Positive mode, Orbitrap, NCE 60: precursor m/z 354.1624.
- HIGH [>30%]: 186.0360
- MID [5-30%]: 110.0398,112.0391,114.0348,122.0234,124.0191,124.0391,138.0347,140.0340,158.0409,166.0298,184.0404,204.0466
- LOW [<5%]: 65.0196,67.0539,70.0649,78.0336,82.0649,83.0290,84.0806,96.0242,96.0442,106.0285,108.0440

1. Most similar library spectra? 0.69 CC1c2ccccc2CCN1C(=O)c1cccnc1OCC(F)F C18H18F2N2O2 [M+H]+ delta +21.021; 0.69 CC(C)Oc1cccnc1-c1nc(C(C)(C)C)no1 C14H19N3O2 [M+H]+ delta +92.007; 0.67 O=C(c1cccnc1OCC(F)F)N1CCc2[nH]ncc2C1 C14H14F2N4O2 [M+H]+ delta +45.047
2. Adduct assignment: [M+H]+
3. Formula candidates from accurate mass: C17H21F2N3O3 (+0.1 ppm), C10H21F2N9OS (-1.9 ppm), C12H19N9O4 (-2.5 ppm), C11H22F2N7O2P (+3.0 ppm), C14H22F3N3O4 (-3.2 ppm); 28 CHNOPSFCl formulas within 5 ppm
4. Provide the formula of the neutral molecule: C17H21F2N3O3
5. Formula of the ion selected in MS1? C17H22F2N3O3+
6. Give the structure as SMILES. O=C(NC1CC1)C1CCCN(C(=O)c2cccnc2OCC(F)F)C1
